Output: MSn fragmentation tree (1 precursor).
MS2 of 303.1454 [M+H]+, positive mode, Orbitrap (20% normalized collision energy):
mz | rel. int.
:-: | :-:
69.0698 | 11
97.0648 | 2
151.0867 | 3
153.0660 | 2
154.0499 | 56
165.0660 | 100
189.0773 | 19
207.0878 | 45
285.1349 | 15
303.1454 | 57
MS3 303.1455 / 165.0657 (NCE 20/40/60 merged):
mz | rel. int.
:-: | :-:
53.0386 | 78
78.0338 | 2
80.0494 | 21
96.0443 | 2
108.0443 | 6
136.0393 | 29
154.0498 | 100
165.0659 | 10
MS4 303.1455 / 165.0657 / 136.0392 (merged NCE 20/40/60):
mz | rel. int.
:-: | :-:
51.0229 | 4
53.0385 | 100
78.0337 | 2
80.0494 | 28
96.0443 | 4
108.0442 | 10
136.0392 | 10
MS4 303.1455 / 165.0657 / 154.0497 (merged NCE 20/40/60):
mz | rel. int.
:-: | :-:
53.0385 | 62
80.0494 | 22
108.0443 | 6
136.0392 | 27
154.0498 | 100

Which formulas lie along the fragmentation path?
C15H19N4O3+, minus C7H10N2O gives C8H9N2O2+, minus CH3N gives C7H6NO2+
- Top-ranked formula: C15H18N4O3
- Superclass/class: Carboxylic acids and derivatives / Carboxylic acid derivatives
- Annotation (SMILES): n1c(CNC(=O)c2coc(C3CC3)n2)noc1C1CCCC1
